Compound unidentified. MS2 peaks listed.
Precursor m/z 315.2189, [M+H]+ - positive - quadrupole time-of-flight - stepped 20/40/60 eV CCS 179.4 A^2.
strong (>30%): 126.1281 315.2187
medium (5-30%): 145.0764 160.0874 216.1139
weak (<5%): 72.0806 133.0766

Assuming [M+H]+, what neutral mass results? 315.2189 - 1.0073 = 314.2116 Da.
Exam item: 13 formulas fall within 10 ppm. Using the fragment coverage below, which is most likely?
C18H26N4O +3.1 ppm, 98%
C8H24F2N10O +4.3 ppm, 76%
C13H26F4N4 +7.2 ppm, 71%
C11H23FN10 +8.0 ppm, 74%
best_formula=C18H26N4O ppm_error=+3.1 rdbe=8
Breaking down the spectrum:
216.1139 C12H14N3O+, loss of C6H13N
160.0874 C9H10N3+, loss of C9H17NO
145.0764 C9H9N2+, loss of C9H18N2O
133.0766 C8H9N2+, loss of C10H18N2O
126.1281 C8H16N+, loss of C10H11N3O
The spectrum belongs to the C18H26N4O compound CC(C(=O)NCc1nc2ccccc2n1C)N1CCCCCC1.
